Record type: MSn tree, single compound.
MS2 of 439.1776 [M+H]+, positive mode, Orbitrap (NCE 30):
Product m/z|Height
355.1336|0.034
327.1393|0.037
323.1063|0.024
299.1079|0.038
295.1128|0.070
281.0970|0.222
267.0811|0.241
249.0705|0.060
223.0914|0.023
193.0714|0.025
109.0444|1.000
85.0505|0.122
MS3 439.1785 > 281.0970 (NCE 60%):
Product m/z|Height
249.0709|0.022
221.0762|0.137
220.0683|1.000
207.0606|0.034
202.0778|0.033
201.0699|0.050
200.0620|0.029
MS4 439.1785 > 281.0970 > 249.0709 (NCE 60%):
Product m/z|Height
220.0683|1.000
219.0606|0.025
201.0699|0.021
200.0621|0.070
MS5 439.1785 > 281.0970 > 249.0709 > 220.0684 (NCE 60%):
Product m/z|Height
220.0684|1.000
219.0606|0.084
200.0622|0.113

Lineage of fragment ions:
C23H24FN4O4+ -(C5H10N4O2)-> C18H14FO2+ -(CH4O)-> C17H10FO+ -(CHO)-> C16H9F+
1. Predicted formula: C23H23FN4O4
2. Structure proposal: CCOc1cc(C2C(C(=O)OC)=C(C)Nc3ncnn32)ccc1OCc1ccccc1F
